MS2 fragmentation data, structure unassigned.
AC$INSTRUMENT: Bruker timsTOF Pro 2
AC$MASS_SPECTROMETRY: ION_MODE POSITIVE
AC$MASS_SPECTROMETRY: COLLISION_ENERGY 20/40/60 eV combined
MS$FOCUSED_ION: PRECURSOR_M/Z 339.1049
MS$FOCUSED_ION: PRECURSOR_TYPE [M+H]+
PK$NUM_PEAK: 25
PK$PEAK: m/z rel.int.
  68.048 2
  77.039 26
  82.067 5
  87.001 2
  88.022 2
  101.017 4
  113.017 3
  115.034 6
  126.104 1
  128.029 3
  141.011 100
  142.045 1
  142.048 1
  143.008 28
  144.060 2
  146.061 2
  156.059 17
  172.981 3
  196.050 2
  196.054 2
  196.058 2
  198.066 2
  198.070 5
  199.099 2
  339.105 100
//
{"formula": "C15H19ClN4OS", "groups": "phenol, tertiary amine, aniline nitrogen, benzene ring, aryl chloride", "smiles": "Cc1nsc(N2CCCN(Cc3cc(O)cc(Cl)c3)CC2)n1"}
